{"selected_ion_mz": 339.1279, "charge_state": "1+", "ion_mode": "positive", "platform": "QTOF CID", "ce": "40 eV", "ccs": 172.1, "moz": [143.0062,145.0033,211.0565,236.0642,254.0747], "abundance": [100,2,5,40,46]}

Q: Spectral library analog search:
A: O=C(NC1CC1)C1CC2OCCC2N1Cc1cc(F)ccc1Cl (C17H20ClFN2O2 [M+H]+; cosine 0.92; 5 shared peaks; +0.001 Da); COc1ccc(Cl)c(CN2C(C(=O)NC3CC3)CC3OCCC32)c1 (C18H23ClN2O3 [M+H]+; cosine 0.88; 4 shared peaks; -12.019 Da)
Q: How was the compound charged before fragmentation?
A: [M+H]+
Q: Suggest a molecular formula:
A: C17H20ClFN2O2
Q: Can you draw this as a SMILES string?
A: O=C(NC1CC1)C1CC2OCCC2N1Cc1cccc(F)c1Cl
